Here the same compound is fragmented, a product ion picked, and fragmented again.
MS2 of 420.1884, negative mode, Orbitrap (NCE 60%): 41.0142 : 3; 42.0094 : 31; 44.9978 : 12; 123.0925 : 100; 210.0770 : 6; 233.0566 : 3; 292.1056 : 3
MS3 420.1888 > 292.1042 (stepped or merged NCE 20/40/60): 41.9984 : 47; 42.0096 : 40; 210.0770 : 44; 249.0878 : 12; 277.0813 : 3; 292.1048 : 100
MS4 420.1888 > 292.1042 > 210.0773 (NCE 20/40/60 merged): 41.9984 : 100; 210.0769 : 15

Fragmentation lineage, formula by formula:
C19H26N5O6- -(C7H12O2)-> C12H14N5O4- -(C2H2N4)-> C10H12NO4-
1. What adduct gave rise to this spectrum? [M+HCOO]-
2. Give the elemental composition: C18H25N5O4
3. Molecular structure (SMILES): n1nnc(CNC(=O)c2cc(OC)c(OC)c(OC)c2)n1C1CCCCC1
